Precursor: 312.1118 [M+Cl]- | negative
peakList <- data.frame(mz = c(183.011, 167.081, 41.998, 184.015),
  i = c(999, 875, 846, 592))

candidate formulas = C14H19N3O3 (-0.9 ppm), C9H20ClN7O (+2.2 ppm), C9H19F4N3O2 (+3.8 ppm), C11H20FN3O4 (-5.0 ppm); 6 CHNOPSFCl formulas within 5 ppm
formula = C14H19N3O3
smiles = C1CCCC(NC(=O)c2cc(C3CC3)no2)(C(N)=O)C1
instrument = Orbitrap ID-X
collision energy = NCE 60
